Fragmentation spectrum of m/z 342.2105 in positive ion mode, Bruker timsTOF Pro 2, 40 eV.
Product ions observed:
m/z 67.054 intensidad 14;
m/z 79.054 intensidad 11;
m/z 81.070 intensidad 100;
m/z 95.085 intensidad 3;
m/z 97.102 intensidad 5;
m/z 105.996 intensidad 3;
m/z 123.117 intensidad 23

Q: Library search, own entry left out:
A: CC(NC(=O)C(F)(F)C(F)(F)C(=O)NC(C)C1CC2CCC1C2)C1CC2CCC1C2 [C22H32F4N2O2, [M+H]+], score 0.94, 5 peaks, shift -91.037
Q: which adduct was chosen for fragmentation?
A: [M+H]+
Q: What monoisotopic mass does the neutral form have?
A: 341.2025
Q: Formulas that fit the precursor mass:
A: C11H31N7OS2 (+0.2 ppm), C15H32FNO4S (-1.1 ppm), C18H31NO3S (+2.2 ppm), C14H30F2N3O2P (-3.4 ppm), C18H28FNO4 (+8.8 ppm); 25 CHNOPSFCl formulas within 10 ppm
Q: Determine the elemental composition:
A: C18H31NO3S
Q: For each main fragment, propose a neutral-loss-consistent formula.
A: 123.117 C9H15+; 97.102 C7H13+; 95.085 C7H11+; 81.070 C6H9+; 79.054 C6H7+; 67.054 C5H7+
Q: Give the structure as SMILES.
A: CC(NC(=O)CS(=O)(=O)CC1CCCCC1)C1CC2CCC1C2
